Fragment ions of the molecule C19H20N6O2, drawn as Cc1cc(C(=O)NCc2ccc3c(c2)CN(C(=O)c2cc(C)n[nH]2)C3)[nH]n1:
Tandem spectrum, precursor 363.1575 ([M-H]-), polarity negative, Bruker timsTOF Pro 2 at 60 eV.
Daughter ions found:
65.0157:11[C3HN2-] 81.0468:100[C4H5N2-] 106.0400:8[C5H4N3-] 116.0493:22[C8H6N-] 117.0335:5[C8H5O-] 124.0525:21[C5H6N3O-] 128.0501:17[C9H6N-] 130.0660:79[C9H8N-] 171.0567:7[C10H7N2O-] 200.0811:5[C11H10N3O-]
Ion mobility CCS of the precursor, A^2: 198.2
